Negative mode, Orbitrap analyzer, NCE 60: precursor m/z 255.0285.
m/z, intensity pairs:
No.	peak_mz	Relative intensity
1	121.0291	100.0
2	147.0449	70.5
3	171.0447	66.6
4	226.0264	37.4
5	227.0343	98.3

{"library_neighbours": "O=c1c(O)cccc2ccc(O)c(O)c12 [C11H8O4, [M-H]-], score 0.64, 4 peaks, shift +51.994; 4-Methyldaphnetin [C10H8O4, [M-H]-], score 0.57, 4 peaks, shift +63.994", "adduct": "[M-H]-", "neutral_mass": "256.0372", "formula": "C14H8O5", "fragments": "227.0343 C13H7O4-, 226.0264 C13H6O4-, 121.0291 C7H5O2-", "neutral_losses": "CO (carbon monoxide) to 227.0343", "class": "Benzenoids > Anthracenes > Anthraquinones", "np_class": "Polyketides > Polycyclic aromatic polyketides", "groups": "ketone; phenol; benzene ring", "name": "Purpurin", "smiles": "c12ccccc1C(=O)c1c(O)c(O)cc(O)c1C2=O"}
